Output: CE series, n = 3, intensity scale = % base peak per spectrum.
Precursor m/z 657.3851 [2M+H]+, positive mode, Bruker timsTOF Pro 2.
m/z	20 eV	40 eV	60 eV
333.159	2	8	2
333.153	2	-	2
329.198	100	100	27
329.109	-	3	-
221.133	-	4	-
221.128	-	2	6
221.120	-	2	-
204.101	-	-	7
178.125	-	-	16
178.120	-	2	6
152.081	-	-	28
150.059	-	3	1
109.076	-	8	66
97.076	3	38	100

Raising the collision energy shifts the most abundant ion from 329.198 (C18H25N4O2+) to 97.076 (C5H9N2+).
Formula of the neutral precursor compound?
C18H24N4O2
SMILES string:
Cc1n[nH]c(C)c1CNC(=O)N1CCOC(C)(c2ccccc2)C1
